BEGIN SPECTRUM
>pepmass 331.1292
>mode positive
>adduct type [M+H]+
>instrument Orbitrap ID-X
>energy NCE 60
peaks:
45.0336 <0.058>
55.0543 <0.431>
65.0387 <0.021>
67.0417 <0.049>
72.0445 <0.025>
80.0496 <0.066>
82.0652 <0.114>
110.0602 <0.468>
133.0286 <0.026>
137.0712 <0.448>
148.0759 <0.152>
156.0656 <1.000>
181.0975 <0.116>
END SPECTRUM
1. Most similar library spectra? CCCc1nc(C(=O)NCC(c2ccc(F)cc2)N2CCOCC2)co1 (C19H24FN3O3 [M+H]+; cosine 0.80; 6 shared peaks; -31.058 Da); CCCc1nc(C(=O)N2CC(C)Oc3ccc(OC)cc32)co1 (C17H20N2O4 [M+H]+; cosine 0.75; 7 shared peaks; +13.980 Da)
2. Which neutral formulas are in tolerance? C9H20ClFN6O4 (+0.2 ppm), C17H18N2O5 (+1.1 ppm), C20H17F3O (-3.7 ppm); 30 CHNOPSFCl formulas within 5 ppm
3. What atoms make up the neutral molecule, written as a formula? C17H18N2O5
4. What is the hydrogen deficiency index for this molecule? 10
5. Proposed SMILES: CCCc1nc(C(=O)N2CCOc3ccccc3C2C(=O)O)co1
